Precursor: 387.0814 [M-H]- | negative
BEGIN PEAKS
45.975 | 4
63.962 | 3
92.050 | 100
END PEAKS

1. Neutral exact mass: 388.0882
2. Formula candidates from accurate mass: C22H16N2O3S (+1.3 ppm), C13H20Cl2F2N4O3 (+1.6 ppm), C12H19F6O5P (+3.2 ppm), C23H9FN6 (+3.6 ppm), C13H23Cl2FN4O2S (-4.1 ppm); 91 CHNOPSFCl formulas within 5 ppm
3. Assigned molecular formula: C22H16N2O3S
4. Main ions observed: 92.050 C6H6N-
5. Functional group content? ketone, alcohol, aniline nitrogen, benzene ring
6. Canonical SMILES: C12(O)C(=O)c3ccccc3C1(O)N(c1ccccc1)C(=S)N2c1ccccc1
7. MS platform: Orbitrap ID-X
8. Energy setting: NCE 60
